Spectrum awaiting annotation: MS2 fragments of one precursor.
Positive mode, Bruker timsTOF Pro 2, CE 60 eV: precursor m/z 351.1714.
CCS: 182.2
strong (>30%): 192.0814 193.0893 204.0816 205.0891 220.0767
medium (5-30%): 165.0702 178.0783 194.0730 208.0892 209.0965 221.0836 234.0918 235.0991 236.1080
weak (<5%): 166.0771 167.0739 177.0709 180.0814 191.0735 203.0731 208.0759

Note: [M+H]+ assumed; M = 351.1714 - 1.0073 = 350.1641 Da.
Taking C21H22N2O3 from the 55 candidates at 10 ppm (+3.1 ppm error, RDBE 12).
Fragment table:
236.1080 C16H14NO+, loss of C5H9NO2
221.0836 C15H11NO+, loss of C6H12NO2
220.0767 C15H10NO+, loss of C6H13NO2
205.0891 C15H11N+, loss of C6H12NO3
204.0816 C15H10N+, loss of C6H13NO3
193.0893 C14H11N+, loss of C7H12NO3
192.0814 C14H10N+, loss of C7H13NO3
Verdict: 3-[2-(4-methoxyphenyl)-1H-indol-3-yl]-1-(1,2-oxazolidin-2-yl)propan-1-one, formula C21H22N2O3, SMILES COc1ccc(-c2[nH]c3ccccc3c2CCC(=O)N2CCCO2)cc1.
